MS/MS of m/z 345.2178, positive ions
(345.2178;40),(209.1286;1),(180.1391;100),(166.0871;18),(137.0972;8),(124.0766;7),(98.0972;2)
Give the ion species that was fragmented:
[M+H]+
Which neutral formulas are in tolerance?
C15H31F3N2OS (-1.1 ppm), C20H28N2O3 (+1.5 ppm), C17H32ClF3O (+3.3 ppm); 27 CHNOPSFCl formulas within 10 ppm
Provide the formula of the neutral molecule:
C20H28N2O3
Annotated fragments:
180.1391 C11H18NO+, 166.0871 C9H12NO2+, 137.0972 C9H13O+
In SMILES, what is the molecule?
COc1ccccc1NC(=O)CC(C)NC1C2CCOC2C12CCC2
Identify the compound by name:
N-(2-methoxyphenyl)-3-({4-oxaspiro[bicyclo[3.2.0]heptane-6,1'-cyclobutan]-7-yl}amino)butanamide
Instrument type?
Bruker timsTOF Pro 2
CE:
20 eV
CCS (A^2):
191.2
